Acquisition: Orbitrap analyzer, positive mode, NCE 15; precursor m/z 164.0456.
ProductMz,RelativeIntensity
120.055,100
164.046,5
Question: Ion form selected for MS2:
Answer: [M+H]+
Question: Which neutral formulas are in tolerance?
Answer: C7H5N3O2 (+0.9 ppm)
Question: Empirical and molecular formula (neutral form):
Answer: C7H5N3O2
Question: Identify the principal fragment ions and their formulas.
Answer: 120.055 C6H6N3+
Question: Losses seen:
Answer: CO2 (carbon dioxide) to 120.055
Question: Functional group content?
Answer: carboxylic acid, imidazole
Question: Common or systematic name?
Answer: Imidazo[1,2-a]pyrazine-8-carboxylic acid
Question: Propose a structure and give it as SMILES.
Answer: O=C(O)c1nccn2ccnc12
